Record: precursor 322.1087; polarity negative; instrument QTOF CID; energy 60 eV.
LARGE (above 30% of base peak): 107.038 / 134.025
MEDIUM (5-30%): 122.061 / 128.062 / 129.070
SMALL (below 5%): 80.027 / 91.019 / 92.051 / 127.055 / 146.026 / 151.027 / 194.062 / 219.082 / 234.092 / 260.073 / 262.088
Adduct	[M-H]-
Formula	C19H17NO4
Smiles	COc1cc(NC(=O)C2C3Cc4ccccc4C32)ccc1C(=O)O
Name	4-{1H,1aH,6H,6aH-cyclopropa[a]indene-1-amido}-2-methoxybenzoic acid
